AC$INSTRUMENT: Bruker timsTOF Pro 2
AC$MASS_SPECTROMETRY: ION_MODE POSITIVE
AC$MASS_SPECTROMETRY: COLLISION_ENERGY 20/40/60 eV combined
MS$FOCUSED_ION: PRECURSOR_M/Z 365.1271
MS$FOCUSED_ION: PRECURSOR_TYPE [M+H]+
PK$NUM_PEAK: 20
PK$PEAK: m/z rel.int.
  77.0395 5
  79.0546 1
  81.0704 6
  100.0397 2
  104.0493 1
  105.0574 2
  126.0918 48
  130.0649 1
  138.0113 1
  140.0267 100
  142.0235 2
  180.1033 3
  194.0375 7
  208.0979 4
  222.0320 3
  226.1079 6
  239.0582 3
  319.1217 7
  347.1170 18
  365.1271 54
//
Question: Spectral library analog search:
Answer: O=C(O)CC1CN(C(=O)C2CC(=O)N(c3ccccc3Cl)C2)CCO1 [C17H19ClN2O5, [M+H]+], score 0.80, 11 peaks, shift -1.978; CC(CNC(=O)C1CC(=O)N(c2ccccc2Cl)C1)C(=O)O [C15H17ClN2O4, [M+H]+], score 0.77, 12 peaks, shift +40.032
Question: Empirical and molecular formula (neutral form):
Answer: C18H21ClN2O4
Question: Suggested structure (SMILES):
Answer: O=C(O)C1CCC(NC(=O)C2CC(=O)N(c3ccccc3Cl)C2)CC1
